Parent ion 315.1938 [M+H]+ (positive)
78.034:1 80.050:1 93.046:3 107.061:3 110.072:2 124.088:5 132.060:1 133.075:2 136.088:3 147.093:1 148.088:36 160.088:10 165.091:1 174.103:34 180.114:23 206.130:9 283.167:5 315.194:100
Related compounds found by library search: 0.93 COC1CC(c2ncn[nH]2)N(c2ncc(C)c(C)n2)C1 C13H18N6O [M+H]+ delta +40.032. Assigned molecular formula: C16H22N6O. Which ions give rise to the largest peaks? 180.114 C9H14N3O+; 174.103 C10H12N3+; 148.088 C8H10N3+. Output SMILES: COC1CC(c2nc(C3CC3)n[nH]2)N(c2ncc(C)c(C)n2)C1. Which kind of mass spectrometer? Bruker timsTOF Pro 2. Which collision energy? 20/40/60 eV combined. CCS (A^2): 175.8.
